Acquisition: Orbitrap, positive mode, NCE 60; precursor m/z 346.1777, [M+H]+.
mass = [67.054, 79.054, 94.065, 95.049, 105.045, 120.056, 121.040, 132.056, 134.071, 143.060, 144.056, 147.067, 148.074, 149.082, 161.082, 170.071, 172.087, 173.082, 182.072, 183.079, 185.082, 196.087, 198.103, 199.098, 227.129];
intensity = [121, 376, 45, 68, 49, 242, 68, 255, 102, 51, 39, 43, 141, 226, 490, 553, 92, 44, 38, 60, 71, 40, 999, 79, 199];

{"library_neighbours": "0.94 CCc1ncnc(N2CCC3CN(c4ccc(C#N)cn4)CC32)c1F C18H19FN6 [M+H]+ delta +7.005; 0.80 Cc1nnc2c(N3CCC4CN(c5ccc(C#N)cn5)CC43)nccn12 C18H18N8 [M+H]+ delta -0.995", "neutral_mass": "345.1702", "candidate_formulas": "C16H28NO5P (-0.2 ppm), C19H19N7 (+0.7 ppm), C17H28ClNO4 (-0.8 ppm), C16H20FN7O (-2.6 ppm), C10H28ClN7O2S (-2.7 ppm); 26 CHNOPSFCl formulas within 5 ppm", "formula": "C19H19N7", "smiles": "Cn1c(N2CCC3CN(c4ccc(C#N)cn4)CC32)nc2cccnc21"}
